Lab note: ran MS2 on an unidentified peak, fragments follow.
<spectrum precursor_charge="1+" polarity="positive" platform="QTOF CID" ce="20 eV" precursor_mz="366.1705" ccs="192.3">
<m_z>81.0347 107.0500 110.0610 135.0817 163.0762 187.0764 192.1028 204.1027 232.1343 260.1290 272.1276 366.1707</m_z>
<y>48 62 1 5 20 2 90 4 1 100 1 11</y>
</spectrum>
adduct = [M+H]+
formula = C22H23NO4
name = 2-(2,5-dimethylphenoxy)-N-[(furan-2-yl)methyl]-N-[(4-hydroxyphenyl)methyl]acetamide
smiles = Cc1ccc(C)c(OCC(=O)N(Cc2ccc(O)cc2)Cc2ccco2)c1
